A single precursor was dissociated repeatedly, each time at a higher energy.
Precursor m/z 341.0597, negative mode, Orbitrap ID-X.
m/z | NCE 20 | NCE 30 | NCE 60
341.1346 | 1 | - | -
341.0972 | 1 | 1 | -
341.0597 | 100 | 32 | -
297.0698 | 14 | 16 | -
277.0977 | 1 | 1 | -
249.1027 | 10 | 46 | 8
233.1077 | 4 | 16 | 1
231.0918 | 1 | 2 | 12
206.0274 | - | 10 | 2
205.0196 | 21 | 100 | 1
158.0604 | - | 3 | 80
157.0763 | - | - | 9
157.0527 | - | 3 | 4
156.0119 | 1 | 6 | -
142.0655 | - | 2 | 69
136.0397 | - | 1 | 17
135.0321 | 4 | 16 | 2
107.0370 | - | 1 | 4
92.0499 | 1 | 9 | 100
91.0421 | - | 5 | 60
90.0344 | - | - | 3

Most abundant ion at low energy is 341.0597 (C17H13N2O4S-); at high energy it is 92.0499 (C6H6N-).
1. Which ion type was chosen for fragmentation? [M-H]-
2. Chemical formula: C17H14N2O4S
3. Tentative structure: Cc1cc(S(=O)(=O)Nc2cccc(C(=O)O)c2)c2ncccc2c1
